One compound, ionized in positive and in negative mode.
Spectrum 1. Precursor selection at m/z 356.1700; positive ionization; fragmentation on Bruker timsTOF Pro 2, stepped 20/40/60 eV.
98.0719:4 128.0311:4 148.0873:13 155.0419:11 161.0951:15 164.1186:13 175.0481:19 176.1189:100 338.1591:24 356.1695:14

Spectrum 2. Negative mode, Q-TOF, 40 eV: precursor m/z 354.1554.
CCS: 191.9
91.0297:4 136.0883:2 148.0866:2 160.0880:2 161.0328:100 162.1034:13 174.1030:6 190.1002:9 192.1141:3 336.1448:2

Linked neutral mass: 355.1627 from 356.1700 as [M+H]+; 355.1627 from 354.1554 as [M-H]-
Determine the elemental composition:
C16H20F3N5O
MS2 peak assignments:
from the [M-H]- precursor, 190.1002 C10H12N3O-; 174.1030 C10H12N3-; 162.1034 C9H12N3-; 161.0328 C6H4F3N2-; 91.0297 C5H3N2-
Translate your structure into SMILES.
CCc1nnc(C2CC(O)C(CNc3cccc(C(F)(F)F)n3)C2)[nH]1
